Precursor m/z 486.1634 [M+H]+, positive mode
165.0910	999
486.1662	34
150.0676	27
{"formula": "C25H22F3N3O4", "fragments": "165.0910 C10H13O2+", "smiles": "COc1ccc(CCn2c(=O)c3ncccc3n(Cc3cccc(C(F)(F)F)c3)c2=O)cc1OC", "instrument": "Orbitrap ID-X", "collision_energy": "NCE 30"}
